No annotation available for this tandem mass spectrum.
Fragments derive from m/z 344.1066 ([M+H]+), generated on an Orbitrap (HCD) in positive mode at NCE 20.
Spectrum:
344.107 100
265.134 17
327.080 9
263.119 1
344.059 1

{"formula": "C17H17N3O3S", "name": "Enpp-1-IN-1", "smiles": "COc1ccc2c(-c3ccc(CNS(N)(=O)=O)cc3)ccnc2c1"}
